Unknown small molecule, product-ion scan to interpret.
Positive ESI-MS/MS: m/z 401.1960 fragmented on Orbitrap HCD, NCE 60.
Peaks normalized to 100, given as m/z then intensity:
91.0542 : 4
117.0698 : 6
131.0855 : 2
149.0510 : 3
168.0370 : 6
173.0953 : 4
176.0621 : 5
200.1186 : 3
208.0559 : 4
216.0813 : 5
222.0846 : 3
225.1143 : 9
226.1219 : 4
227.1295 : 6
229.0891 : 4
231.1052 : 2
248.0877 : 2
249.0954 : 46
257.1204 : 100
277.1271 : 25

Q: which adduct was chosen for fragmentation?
[M+H]+
Any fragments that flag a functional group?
91.0542 = benzyl/tropylium
Anyone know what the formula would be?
C22H23F3N4
What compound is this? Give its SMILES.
FC(F)(F)c1c(N2CCC(c3ccccc3)CC2)ccn2c(CC3CC3)nnc12
